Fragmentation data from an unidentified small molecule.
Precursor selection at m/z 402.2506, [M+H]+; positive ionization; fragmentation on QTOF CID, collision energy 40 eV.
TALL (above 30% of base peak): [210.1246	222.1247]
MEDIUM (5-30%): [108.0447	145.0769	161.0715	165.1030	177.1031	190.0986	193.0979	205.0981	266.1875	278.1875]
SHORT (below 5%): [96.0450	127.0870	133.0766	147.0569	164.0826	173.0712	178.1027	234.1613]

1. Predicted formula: C21H31N5O3
2. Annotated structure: C(=O)(NCC1CC(=O)N(C(C)(C)C)C1c1cnn(CCOC)c1)c1cccn1C
